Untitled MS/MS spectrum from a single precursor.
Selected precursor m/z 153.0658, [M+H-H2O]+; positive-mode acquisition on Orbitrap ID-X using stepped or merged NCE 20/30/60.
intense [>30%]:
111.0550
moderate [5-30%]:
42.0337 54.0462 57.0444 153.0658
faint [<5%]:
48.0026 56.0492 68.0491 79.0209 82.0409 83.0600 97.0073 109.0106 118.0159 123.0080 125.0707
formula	C7H10N2O3
smiles	CC1=NNC(=O)C1CCC(=O)O
